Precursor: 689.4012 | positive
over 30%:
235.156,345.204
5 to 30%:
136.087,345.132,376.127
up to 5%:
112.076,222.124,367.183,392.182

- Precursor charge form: [2M+H]+
- What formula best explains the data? C17H24N6O2
- The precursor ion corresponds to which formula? C34H49N12O4+
- Annotated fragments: 345.204 C17H25N6O2+; 235.156 C12H19N4O+; 136.087 C7H10N3+
- Give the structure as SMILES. CC1OCCN(Cc2nnc(C3CC3)n2C)C1c1nc(C2CC2)no1
- Instrument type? Bruker timsTOF Pro 2
- Collision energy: 40 eV
- CCS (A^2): 255.3
